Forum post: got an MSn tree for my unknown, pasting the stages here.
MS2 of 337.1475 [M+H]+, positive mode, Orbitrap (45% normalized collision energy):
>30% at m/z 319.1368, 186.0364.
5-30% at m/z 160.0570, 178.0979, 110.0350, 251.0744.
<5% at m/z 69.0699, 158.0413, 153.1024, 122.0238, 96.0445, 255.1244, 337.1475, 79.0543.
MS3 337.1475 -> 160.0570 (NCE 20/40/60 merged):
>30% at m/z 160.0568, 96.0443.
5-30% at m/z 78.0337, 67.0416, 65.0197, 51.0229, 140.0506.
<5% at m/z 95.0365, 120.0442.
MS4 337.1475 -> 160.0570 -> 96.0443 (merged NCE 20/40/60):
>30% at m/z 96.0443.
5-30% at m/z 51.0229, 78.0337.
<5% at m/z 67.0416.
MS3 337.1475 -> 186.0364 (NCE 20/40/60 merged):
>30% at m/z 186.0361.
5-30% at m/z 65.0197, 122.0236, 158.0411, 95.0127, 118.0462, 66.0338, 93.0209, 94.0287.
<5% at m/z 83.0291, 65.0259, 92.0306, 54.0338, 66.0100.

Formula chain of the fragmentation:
C16H19F2N4O2+ -(C9H11N3O)-> C7H8F2NO+ -(C2H2F2)-> C5H6NO+
C16H19F2N4O2+ -(C8H13N3)-> C8H6F2NO2+
FORMULA	C16H18F2N4O2
SMILES	C(=O)(Nc1cc(C2CCCC2)[nH]n1)c1ccc(OCC(F)F)nc1
